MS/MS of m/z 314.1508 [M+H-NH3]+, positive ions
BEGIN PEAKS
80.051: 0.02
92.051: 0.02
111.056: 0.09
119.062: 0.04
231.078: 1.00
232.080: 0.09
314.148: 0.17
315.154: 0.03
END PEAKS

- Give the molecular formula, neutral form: C17H22N4O3
- What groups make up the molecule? amide; primary amine; benzene ring
- Suggested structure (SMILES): CCc1nc(COc2ccc(C(=O)NCC(N)C3CC3)cc2)no1
- Molecule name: N-(2-amino-2-cyclopropylethyl)-4-[(5-ethyl-1,2,4-oxadiazol-3-yl)methoxy]benzamide
- Instrument: Bruker timsTOF Pro 2
- Which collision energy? 20/40/60 eV combined
- CCS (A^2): 181.5
